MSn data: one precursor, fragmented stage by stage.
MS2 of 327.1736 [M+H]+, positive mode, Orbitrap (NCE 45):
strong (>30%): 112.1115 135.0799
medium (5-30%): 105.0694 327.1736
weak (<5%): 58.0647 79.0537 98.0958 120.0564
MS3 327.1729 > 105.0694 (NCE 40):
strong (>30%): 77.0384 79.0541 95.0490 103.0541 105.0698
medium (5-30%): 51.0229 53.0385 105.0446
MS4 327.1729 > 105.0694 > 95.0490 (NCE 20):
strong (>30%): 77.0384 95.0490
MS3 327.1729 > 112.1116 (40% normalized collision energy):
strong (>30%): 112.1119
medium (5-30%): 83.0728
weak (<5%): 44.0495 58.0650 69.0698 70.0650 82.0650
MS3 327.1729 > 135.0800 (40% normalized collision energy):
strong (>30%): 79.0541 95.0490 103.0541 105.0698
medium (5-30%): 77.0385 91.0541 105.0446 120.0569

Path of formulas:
C16H27N2O3S+ -(C8H18N2O3S)-> C8H9+
C16H27N2O3S+ -(C9H13NO3S)-> C7H14N+
C16H27N2O3S+ -(C7H16N2O2S)-> C9H11O+
What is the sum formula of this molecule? C16H26N2O3S
Report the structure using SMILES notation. COc1ccc(CCS(=O)(=O)NCC2CCN(C)CC2)cc1
